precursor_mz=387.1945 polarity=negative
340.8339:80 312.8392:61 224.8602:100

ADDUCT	[M+Cl]-
NEUTRAL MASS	352.2250
CANDIDATE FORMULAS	C16H28F4N4 (+0.3 ppm), C20H32O5 (+0.4 ppm), C21H36S2 (-2.1 ppm), C15H33ClN4O3 (+2.8 ppm); 14 CHNOPSFCl formulas within 5 ppm
FORMULA	C20H32O5
INSTRUMENT	Orbitrap ID-X
COLLISION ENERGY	merged NCE 15/20/60
